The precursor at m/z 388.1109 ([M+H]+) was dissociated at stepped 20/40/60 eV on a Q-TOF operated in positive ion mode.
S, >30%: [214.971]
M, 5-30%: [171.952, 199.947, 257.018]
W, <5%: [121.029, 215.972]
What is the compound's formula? C17H26BrNO4
Enter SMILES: CCCOc1c(Br)cc(CNCC2(O)CCOCC2)cc1OC
